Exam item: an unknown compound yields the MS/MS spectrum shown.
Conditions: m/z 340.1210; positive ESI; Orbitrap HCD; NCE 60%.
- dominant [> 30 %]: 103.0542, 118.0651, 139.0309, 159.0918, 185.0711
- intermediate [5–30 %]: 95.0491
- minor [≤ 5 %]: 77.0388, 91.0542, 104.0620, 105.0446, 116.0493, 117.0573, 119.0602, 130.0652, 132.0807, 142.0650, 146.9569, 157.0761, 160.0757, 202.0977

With [M+H]+ as the ion type, we get M = 340.1210 - 1.0073 = 339.1137.
With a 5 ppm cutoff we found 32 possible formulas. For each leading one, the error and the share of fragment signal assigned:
C18H18N3O2P +0.2 ppm, 99%
C19H18ClN3O -0.3 ppm, 99%
C15H19FN3O3P -3.2 ppm, 99%
Fragment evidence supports C19H18ClN3O and C18H18N3O2P equally; accepted formula C19H18ClN3O at -0.3 ppm with RDBE 12.
Observed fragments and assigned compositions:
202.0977 C11H12N3O+, loss of C8H7Cl
185.0711 C11H9N2O+, loss of C8H10ClN
159.0918 C10H11N2+, loss of C9H8ClNO
139.0309 C8H8Cl+, loss of C11H11N3O
132.0807 C9H10N+, loss of C10H9ClN2O
130.0652 C9H8N+, loss of C10H11ClN2O
118.0651 C8H8N+, loss of C11H11ClN2O
117.0573 C8H7N+, loss of C11H12ClN2O
103.0542 C8H7+, loss of C11H12ClN3O
Match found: C19H18ClN3O / Cc1c(C(=O)NC(C)c2ccc(Cl)cc2)cnn1-c1ccccc1
